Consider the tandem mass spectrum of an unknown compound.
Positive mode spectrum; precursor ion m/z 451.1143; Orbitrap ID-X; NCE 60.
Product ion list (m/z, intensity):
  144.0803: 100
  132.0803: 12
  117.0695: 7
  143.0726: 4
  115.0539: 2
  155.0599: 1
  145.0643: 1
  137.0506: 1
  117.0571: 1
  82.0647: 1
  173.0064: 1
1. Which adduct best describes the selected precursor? [M+H]+
2. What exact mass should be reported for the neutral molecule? 450.1083
3. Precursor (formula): C21H24FN2O4S2+
4. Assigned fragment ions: 144.0803 C10H10N+, 143.0726 C10H9N+, 132.0803 C9H10N+
5. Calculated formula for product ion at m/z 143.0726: C10H9N+
6. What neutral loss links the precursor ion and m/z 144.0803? C11H14FNO4S2
7. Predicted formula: C21H23FN2O4S2
8. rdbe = 11
9. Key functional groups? sulfone; secondary amine; benzene ring; indole; aryl fluoride
10. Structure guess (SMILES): Cc1cc(S(=O)(=O)C2CS(=O)(=O)CC2NCCc2c[nH]c3ccccc23)ccc1F
